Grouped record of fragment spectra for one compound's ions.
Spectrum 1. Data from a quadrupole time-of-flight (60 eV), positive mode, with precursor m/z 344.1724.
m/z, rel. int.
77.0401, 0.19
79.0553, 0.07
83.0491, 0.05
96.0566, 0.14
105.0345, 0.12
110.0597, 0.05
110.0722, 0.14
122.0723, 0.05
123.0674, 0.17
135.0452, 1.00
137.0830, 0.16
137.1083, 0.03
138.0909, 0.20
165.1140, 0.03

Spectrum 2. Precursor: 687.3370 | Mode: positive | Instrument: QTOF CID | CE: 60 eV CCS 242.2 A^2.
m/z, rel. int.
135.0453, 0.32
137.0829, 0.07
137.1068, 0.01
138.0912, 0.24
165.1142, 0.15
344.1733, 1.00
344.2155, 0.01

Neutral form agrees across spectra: 343.1651 from 344.1724 as [M+H]+, 343.1649 from 687.3370 as [2M+H]+.
FORMULA: C17H21N5O3
FRAGMENTS: from the [2M+H]+ precursor, 344.1733 C17H22N5O3+, 165.1142 C8H13N4+, 137.0829 C6H9N4+, 135.0453 C8H7O2+
SMILES: Cc1nnc2n1CCN(C(C)C(=O)NCc1ccc3c(c1)OCO3)C2
NAME: N-[(1,3-dioxaindan-5-yl)methyl]-2-{3-methyl-5H,6H,7H,8H-[1,2,4]triazolo[4,3-a]pyrazin-7-yl}propanamide
